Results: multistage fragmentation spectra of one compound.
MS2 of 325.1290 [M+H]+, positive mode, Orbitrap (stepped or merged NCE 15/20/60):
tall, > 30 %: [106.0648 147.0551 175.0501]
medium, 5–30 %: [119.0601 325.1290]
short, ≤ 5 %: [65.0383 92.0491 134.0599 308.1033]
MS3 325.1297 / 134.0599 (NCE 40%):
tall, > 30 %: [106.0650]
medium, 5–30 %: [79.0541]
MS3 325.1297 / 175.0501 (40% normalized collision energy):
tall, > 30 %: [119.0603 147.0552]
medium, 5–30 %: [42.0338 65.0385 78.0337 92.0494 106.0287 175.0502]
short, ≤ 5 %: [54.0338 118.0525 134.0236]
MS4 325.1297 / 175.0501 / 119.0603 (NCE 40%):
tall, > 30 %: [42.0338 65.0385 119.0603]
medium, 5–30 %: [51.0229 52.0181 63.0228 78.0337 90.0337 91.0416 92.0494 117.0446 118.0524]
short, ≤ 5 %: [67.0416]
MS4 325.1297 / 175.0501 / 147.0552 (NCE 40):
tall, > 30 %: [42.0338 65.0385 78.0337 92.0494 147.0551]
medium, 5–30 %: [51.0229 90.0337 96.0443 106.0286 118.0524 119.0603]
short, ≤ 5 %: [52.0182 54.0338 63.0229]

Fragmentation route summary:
C17H17N4O3+, minus C9H9N3O2 gives C8H8NO+
C17H17N4O3+, minus C8H10N2O gives C9H7N2O2+, minus C2O2 gives C7H7N2+
C17H17N4O3+, minus C8H10N2O gives C9H7N2O2+, minus CO gives C8H7N2O+
{"formula": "C17H16N4O3", "smiles": "Cn1cc(C(=O)NCc2ccc(C(N)=O)cc2)c(-c2ccoc2)n1"}
